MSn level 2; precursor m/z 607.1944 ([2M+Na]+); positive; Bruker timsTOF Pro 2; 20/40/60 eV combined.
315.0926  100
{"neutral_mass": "292.1023", "formula": "C15H14F2N2O2", "precursor_ion": "C30H28F4N4NaO4+"}
